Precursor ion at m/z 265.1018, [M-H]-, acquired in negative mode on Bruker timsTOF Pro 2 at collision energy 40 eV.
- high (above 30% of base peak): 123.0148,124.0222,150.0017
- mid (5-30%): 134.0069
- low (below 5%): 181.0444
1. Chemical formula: C13H18N2O2S
2. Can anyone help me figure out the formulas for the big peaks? 181.0444 C8H9N2OS-, 150.0017 C7H4NOS-, 134.0069 C7H4NS-, 124.0222 C6H6NS-, 123.0148 C6H5NS-
3. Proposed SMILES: N(CC(=O)Nc1ccccc1SC(C)C)C(C)=O
